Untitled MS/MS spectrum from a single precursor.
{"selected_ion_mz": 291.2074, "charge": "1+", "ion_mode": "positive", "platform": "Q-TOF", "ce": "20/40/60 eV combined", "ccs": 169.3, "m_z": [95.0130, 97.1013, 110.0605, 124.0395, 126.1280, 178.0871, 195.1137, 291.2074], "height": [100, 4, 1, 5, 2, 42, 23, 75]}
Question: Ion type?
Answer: [M+H]+
Question: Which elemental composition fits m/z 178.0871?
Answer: C10H12NO2+
Question: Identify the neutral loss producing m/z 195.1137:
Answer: C7H12
Question: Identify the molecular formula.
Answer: C17H26N2O2
Question: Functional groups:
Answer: amide; secondary amine; piperidine; furan
Question: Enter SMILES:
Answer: C1CN(C(=O)c2ccoc2)CCC1NC1CCCCCC1
